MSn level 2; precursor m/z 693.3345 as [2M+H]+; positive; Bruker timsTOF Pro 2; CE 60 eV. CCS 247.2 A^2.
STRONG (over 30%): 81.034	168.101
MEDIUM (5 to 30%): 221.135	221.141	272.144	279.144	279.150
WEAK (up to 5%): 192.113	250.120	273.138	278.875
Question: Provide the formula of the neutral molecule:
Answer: C17H22N4O4
Question: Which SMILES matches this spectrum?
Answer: Cn1c(C2C(C3CC3)CCN2C(=O)COCc2ccco2)n[nH]c1=O
